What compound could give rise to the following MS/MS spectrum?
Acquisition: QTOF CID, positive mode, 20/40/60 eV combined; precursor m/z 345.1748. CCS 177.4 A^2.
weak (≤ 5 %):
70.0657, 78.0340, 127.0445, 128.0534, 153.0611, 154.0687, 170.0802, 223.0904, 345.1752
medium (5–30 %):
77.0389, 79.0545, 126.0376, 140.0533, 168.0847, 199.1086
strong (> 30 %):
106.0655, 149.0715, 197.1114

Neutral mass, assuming [M+H]+: 345.1748 - 1.0073 = 344.1675 Da.
Against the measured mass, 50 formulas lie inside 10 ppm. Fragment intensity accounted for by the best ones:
C18H24N4OS +1.3 ppm, 97%
C15H25FN4O2S -2.0 ppm, 98%
C16H29N2O2PS -3.5 ppm, 97%
C17H29ClN2OS -4.0 ppm, 97%
Candidate C18H24N4OS preferred (+1.3 ppm, RDBE 9); candidates such as C15H25FN4O2S achieve the same coverage only with more heteroatom kinds.
Main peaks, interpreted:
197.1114 C10H17N2S+, loss of C8H8N2O
168.0847 C9H14NS+, loss of C9H11N3O
149.0715 C8H9N2O+, loss of C10H16N2S
140.0533 C7H10NS+, loss of C11H15N3O
128.0534 C6H10NS+, loss of C12H15N3O
127.0445 C6H9NS+, loss of C12H16N3O
126.0376 C6H8NS+, loss of C12H17N3O
106.0655 C7H8N+, loss of C11H17N3OS
77.0389 C6H5+, loss of C12H20N4OS
Substructure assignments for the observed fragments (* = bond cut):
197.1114 *N1CCCC(c2nc(CC)cs2)C1
149.0715 *C(=O)NCc1ncccc1C
128.0534 *C(*)c1nc(CC)cs1
127.0445 *C(*)c1nc(CC)cs1
Result: 3-(4-ethyl-1,3-thiazol-2-yl)-N-[(3-methylpyridin-2-yl)methyl]piperidine-1-carboxamide | C18H24N4OS | CCc1csc(C2CCCN(C(=O)NCc3ncccc3C)C2)n1
